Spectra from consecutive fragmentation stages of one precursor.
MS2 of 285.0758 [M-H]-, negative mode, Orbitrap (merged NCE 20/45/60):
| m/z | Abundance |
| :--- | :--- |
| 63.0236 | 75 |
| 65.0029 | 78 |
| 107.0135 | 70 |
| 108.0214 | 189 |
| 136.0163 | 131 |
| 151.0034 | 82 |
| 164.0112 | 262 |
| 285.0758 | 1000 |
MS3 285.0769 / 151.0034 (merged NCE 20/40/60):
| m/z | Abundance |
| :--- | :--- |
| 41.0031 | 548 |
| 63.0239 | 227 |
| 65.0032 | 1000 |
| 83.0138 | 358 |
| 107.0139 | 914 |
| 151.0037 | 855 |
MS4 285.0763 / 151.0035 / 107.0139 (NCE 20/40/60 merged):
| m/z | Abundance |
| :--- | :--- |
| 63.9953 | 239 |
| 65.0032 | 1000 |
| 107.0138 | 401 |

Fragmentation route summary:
C16H13O5-, minus C9H10O gives C7H3O4-, minus CO2 gives C6H3O2-
Give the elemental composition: C16H14O5. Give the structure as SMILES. COc1ccc(C2CC(=O)c3c(O)cc(O)cc3O2)cc1. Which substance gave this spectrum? Isosakuranetin. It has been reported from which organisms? Chromolaena odorata, Artemisia campestris, Populus tremuloides and others.
